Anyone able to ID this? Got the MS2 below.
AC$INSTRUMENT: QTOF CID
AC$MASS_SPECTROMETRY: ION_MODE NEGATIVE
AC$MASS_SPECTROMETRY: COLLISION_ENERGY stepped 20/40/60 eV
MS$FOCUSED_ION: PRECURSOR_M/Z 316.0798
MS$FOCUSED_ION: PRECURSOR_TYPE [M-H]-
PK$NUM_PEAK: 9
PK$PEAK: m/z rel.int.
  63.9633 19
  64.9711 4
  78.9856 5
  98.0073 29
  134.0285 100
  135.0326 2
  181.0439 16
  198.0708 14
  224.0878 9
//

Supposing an [M-H]- ion, M works out to 316.0798 + 1.0073 = 317.0871 Da.
With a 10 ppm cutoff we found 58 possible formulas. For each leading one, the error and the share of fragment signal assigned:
C12H19N3O3S2 +0.9 ppm, 100%
C7H14F3N7O2S -3.5 ppm, 100%
C17H16FNO2S -4.7 ppm, 100%
C14H20ClNO3S +5.8 ppm, 100%
C13H20NO4PS +6.3 ppm, 100%
Fragment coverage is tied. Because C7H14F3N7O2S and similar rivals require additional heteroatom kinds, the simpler C12H19N3O3S2 is chosen (+0.9 ppm; RDBE 5).
With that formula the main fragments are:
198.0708 C8H12N3OS-, loss of C4H6O2S
181.0439 C8H9N2OS-, loss of C4H9NO2S
134.0285 C4H8NO2S-, loss of C8H10N2OS
98.0073 C4H4NS-, loss of C8H14N2O3S
63.9633 O2S-, loss of C12H18N3OS
What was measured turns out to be c1(C)csc(C(CC)NC(=O)N2CCS(=O)(=O)CC2)n1, i.e. C12H19N3O3S2.
